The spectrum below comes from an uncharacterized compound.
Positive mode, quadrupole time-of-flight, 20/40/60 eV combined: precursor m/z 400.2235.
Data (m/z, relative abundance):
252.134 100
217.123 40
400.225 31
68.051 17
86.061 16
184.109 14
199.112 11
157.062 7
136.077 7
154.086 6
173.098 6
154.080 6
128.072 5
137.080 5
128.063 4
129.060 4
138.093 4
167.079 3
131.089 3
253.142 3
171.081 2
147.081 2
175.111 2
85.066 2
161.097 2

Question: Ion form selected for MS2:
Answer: [M+H]+
Question: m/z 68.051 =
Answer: C4H6N+
Question: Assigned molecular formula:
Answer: C22H29N3O4
Question: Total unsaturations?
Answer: 10
Question: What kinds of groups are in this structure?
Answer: amide; alcohol; benzene ring; pyrrolidine
Question: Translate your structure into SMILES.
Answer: CCc1nnc(C2CC(O)CN2C(=O)CCCOc2ccc3c(c2)CCCC3)o1
